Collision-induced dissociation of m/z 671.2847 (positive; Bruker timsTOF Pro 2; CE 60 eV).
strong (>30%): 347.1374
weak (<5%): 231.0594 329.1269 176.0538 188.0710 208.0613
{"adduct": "[2M+Na]+", "formula": "C19H20N2O3", "fragments": "347.1374 C19H20N2NaO3+; 329.1269 C19H18N2NaO2+", "smiles": "COc1ccccc1CNC(=O)c1ccccc1N1CCCC1=O"}
